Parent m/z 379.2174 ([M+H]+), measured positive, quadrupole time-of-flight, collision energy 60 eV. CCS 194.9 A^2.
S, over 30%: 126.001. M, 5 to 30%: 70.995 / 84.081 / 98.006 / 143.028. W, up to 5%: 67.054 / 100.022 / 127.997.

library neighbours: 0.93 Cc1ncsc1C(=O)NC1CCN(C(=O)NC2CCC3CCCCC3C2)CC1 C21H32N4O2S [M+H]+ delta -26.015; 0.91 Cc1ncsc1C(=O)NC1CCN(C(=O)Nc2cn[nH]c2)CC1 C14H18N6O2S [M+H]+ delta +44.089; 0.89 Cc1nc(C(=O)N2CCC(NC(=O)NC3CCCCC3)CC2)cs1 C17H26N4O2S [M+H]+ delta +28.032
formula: C19H30N4O2S
diagnostic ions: 84.081 = tetrahydropyridinium (piperidine type)
smiles: Cc1ncsc1C(=O)NC1CCN(C(=O)NC2CCCCCCC2)CC1
name: N-cyclooctyl-4-(4-methyl-1,3-thiazole-5-amido)piperidine-1-carboxamide
